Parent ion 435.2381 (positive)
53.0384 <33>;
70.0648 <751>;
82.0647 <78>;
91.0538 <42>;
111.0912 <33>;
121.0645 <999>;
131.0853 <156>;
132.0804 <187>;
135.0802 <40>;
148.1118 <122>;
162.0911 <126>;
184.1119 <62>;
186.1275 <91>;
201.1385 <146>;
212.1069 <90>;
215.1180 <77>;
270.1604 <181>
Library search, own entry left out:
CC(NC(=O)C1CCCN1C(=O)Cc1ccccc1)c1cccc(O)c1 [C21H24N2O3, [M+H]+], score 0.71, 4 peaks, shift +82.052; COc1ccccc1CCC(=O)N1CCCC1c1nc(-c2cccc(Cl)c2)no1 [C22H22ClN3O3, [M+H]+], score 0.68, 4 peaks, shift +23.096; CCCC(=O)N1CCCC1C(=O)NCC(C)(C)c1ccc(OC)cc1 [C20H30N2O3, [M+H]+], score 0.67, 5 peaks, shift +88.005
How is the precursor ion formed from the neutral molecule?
[M+H]+
Molecule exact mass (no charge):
434.2318
Possible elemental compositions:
C13H30F4N10S (-0.8 ppm), C25H33ClF2N2 (+1.8 ppm), C25H30N4O3 (-2.2 ppm), C23H29F3N4O (+3.4 ppm), C21H26N10O (+4.0 ppm); 56 CHNOPSFCl formulas within 5 ppm
Determine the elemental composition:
C25H30N4O3
Interpreted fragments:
132.0804 C9H10N+; 121.0645 C8H9O+; 70.0648 C4H8N+
Classification:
Carboxylic acids and derivatives
Structure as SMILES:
COc1cccc(CNC(=O)CN2CCC3(CC2)N=C(c2ccc(C)c(C)c2)C(=O)N3)c1
MS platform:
Orbitrap ID-X
Energy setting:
60% (normalized)
